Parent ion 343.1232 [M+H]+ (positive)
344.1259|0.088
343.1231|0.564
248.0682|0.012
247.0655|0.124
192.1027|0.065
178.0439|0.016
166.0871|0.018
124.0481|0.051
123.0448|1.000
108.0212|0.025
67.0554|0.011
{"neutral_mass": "342.1150", "formula": "C17H18N4O2S", "smiles": "CCc1ccc(C(=O)N2CCN(c3nc4cccnc4s3)CC2)o1", "instrument": "Bruker timsTOF Pro 2", "collision_energy": "20/40/60 eV combined", "ccs": "178.1"}
